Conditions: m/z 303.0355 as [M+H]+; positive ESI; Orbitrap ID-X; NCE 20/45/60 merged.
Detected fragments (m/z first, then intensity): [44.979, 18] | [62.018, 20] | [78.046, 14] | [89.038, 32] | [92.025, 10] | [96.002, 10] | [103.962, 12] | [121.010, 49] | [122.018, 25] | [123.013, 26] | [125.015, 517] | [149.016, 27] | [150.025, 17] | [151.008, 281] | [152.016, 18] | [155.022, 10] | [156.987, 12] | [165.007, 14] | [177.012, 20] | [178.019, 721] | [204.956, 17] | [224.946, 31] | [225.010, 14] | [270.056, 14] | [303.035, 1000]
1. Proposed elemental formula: C15H11ClN2OS
2. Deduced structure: O=c1c2ccccc2[nH]c(=S)n1Cc1ccccc1Cl
